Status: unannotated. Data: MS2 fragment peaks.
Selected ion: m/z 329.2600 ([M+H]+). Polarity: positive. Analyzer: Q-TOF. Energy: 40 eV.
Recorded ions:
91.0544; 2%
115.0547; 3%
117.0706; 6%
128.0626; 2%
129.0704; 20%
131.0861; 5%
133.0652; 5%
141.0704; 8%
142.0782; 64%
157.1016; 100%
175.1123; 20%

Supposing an [M+H]+ ion, M works out to 329.2600 - 1.0073 = 328.2527 Da.
Of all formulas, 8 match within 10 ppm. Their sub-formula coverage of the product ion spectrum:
C21H32N2O +3.8 ppm, 100%
C11H30F2N8O +5.1 ppm, 43%
C14H29FN8 +8.5 ppm, 29%
Fragment-based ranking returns C21H32N2O; error = +3.8 ppm, RDBE = 7.
What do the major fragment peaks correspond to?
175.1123 C12H15O+, loss of C9H18N2
157.1016 C12H13+, loss of C9H20N2O
142.0782 C11H10+, loss of C10H23N2O
141.0704 C11H9+, loss of C10H24N2O
131.0861 C10H11+, loss of C11H22N2O
129.0704 C10H9+, loss of C11H24N2O
117.0706 C9H9+, loss of C12H24N2O
Output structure CCC(C)(C)c1ccccc1C(=O)N1CCC(NCC2CC2)CC1, formula C21H32N2O.
